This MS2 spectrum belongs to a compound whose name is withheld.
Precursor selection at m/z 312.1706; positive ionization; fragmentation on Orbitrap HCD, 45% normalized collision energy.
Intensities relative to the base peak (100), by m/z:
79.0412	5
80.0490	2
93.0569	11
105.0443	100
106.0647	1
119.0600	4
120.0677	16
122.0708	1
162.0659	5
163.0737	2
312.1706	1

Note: [M+H]+ assumed; M = 312.1706 - 1.0073 = 311.1633 Da.
Mass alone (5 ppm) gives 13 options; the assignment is C18H21N3O2, error -0.2 ppm, RDBE 10.
What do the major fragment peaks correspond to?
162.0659 C8H8N3O+, loss of C10H14O
105.0443 C6H5N2+, loss of C12H17NO2
79.0412 C5H5N+, loss of C13H17N2O2
Fragmentation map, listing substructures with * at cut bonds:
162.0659 *CC(=O)NN=Cc1ccncc1
105.0443 *N=Cc1ccncc1
79.0412 *c1ccncc1
Identity: 2-(2-tert-butylphenoxy)-N'-(4-pyridinylmethylene)acetohydrazide, C18H21N3O2, structure CC(C)(C)c1ccccc1OCC(=O)NN=Cc1ccncc1.
